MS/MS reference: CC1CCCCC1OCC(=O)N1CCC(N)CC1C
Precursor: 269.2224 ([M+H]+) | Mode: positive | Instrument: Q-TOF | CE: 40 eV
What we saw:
97.1020 7
98.0969 100
156.1027 26
173.1290 5
Ion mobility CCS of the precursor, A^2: 169.6
